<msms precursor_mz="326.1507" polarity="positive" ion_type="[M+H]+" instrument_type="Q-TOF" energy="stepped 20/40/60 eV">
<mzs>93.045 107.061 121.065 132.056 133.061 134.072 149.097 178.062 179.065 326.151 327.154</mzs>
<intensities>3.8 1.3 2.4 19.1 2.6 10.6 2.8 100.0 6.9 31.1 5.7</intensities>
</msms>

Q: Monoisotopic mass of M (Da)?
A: 325.1426
Q: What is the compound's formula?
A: C18H19N3O3
Q: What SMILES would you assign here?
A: COc1ccc(C(C)COC(=O)c2cnc3c(c2)ncn3C)cc1
Q: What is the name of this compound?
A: 2-(4-methoxyphenyl)propyl 3-methyl-3H-imidazo[4,5-b]pyridine-6-carboxylate
